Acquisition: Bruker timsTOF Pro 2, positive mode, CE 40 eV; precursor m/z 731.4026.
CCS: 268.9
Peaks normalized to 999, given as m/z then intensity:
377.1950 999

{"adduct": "[2M+Na]+", "formula": "C20H26N4O2", "fragments": "377.1950 C20H26N4NaO2+"}
